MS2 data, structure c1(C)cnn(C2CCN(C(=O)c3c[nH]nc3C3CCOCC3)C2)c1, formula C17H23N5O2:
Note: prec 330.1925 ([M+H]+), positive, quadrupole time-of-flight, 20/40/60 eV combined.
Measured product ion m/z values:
dominant, >30%: 133.076 [C8H9N2+], 152.119 [C8H14N3+]. intermediate, 5-30%: 70.065 [C4H8N+], 79.054, 106.065 [C7H8N+], 118.053 [C7H6N2+], 179.082 [C9H11N2O2+], 330.193 [C17H24N5O2+].
Ion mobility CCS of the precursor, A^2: 175.3
